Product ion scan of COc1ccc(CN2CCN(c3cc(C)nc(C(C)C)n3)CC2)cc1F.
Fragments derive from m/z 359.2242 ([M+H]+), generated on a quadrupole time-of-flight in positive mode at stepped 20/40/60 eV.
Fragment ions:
136.1002 (17), 139.0560 (9, C8H8FO+), 164.1191 (13), 165.1267 (26), 178.1346 (19), 192.1494 (9, C11H18N3+), 219.1608 (8, C12H19N4+), 359.2250 (100, C20H28FN4O+)
Collision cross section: 199.0
